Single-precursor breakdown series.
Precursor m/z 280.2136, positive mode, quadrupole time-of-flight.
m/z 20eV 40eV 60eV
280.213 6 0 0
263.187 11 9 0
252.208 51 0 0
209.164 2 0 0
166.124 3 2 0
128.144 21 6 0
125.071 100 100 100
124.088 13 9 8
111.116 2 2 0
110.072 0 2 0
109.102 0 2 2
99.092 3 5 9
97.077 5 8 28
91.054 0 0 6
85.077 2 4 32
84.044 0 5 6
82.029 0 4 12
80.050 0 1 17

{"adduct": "[M+H]+", "formula": "C14H25N5O", "smiles": "NCCCn1cc(C(=O)NCCCC2CCCC2)nn1", "name": "1-(3-aminopropyl)-N-(3-cyclopentylpropyl)-1H-1,2,3-triazole-4-carboxamide"}
